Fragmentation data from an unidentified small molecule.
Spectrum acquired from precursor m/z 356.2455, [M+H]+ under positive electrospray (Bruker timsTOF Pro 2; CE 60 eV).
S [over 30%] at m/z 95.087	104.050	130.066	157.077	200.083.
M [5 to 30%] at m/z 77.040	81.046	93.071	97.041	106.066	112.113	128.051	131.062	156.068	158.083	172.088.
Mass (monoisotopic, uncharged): 355.2372. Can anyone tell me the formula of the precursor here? C20H30N5O+. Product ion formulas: 200.083 C11H10N3O+; 172.088 C10H10N3+; 158.083 C10H10N2+; 157.077 C10H9N2+; 112.113 C7H14N+; 104.050 C7H6N+; 95.087 C7H11+; 77.040 C6H5+. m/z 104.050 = C7H6N+. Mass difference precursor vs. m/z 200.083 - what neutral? C9H20N2. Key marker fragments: 77.040 = phenyl. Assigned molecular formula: C20H29N5O. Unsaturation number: 9. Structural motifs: tertiary amine, urea, benzene ring, pyrazole. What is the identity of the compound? 1-{4-[(dimethylamino)methyl]cyclohexyl}-3-(3-methyl-1-phenyl-1H-pyrazol-4-yl)urea. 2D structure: Cc1nn(-c2ccccc2)cc1NC(=O)NC1CCC(CN(C)C)CC1.
